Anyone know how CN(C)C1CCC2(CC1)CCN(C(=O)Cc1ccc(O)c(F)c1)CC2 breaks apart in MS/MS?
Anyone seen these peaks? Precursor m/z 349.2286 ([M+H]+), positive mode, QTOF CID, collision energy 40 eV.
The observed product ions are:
large (over 30%): m/z 152.144 304.172 125.040
medium (5 to 30%): m/z 349.229 93.070 107.086 135.118 70.065 123.118 110.097 79.055 81.070
small (up to 5%): m/z 154.066 170.062 121.100 109.102 67.054 91.055 150.128
CCS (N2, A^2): 185.3
